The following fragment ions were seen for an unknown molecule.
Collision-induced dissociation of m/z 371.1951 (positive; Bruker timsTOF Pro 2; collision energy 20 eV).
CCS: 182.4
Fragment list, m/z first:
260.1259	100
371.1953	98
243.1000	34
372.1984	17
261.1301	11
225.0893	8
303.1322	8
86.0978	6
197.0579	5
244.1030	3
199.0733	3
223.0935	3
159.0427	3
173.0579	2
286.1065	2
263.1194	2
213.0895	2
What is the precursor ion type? [M+H]+. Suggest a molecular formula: C19H25F3N2O2. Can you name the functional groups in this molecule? urea; benzene ring; trifluoromethyl. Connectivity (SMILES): CC(NC(=O)NCC1(c2cccc(C(F)(F)F)c2)CCOCC1)C1CC1.
